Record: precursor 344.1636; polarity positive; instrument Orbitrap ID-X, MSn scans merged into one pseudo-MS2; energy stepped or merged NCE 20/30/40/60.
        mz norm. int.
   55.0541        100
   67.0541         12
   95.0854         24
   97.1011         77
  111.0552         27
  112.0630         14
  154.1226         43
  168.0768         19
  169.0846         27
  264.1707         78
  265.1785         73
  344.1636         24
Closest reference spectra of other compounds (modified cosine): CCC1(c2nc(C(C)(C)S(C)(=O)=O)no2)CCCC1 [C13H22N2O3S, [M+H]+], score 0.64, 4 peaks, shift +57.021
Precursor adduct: [M+H]+
State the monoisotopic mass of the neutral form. 343.1566
Assigned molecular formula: C15H25N3O4S
In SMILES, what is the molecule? CS(=O)(=O)C(C)(C)c1nnc(C(=O)N(C)CC2CCCCC2)o1
